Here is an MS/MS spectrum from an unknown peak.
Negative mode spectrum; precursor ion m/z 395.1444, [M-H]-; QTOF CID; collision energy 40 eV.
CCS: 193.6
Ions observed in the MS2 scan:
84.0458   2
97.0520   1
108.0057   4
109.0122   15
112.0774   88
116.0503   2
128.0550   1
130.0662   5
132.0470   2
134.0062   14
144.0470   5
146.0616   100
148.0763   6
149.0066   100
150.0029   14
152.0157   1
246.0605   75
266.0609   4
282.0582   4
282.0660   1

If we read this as [M-H]-, the neutral should be 395.1444 + 1.0073 = 396.1517 Da.
10 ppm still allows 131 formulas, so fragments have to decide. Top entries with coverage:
C15H24N8OS2 +0.6 ppm, 98%
C19H25FN2O4S -0.6 ppm, 98%
C16H23F3N2O6 +2.2 ppm, 98%
C22H24N2O3S +2.3 ppm, 98%
C18H23F2N4O2P -2.5 ppm, 98%
On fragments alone C22H24N2O3S and C15H24N8OS2 are a draw. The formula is C22H24N2O3S (+2.3 ppm, RDBE 12).
Assign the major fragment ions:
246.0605 C13H12NO2S-, loss of C9H11NO
150.0029 C7H4NOS-, loss of C15H19NO2
149.0066 C8H5OS-, loss of C14H18N2O2
146.0616 C9H8NO-, loss of C13H15NO2S
134.0062 C7H4NS-, loss of C15H19NO3
112.0774 C6H10NO-, loss of C16H13NO2S
109.0122 C6H5S-, loss of C16H18N2O3
Answer: N-[(1S,2R)-2-hydroxy-2,3-dihydro-1H-inden-1-yl]-2-{[2-oxo-2-(pyrrolidin-1-yl)ethyl]sulfanyl}benzamide; C22H24N2O3S; O=C(NC1c2ccccc2CC1O)c1ccccc1SCC(=O)N1CCCC1
Because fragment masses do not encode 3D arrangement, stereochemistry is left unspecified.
